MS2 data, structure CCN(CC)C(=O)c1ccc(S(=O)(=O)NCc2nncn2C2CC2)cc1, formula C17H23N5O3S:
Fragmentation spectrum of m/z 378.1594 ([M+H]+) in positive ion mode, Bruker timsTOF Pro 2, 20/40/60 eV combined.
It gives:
+++ > 30 %: 378.161 [C17H24N5O3S+]. ++ 5–30 %: 132.045, 148.113 [C10H14N+], 177.115, 241.109. + ≤ 5 %: 104.051, 122.072 [C6H8N3+], 176.108 [C11H14NO+], 269.096 [C12H17N2O3S+], 305.071 [C13H13N4O3S+].
CCS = 183.8
